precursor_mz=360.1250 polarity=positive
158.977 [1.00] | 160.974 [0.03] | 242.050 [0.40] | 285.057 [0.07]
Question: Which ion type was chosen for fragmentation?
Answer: [M+H]+
Question: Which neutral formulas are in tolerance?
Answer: C14H21F4NO3S (-0.3 ppm), C16H23Cl2N3O2 (+2.8 ppm), C9H17ClF3N9O (-5.4 ppm), C10H20F6N3O2P (-5.6 ppm), C9H20Cl2FN9O (+7.1 ppm); 87 CHNOPSFCl formulas within 10 ppm
Question: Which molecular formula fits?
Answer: C16H23Cl2N3O2
Question: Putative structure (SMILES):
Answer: N1(Cc2ccc(Cl)c(Cl)c2)CCC(NC(=O)NC(C)CO)CC1
Question: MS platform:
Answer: Bruker timsTOF Pro 2
Question: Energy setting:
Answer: 40 eV
Question: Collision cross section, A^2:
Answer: 185.4
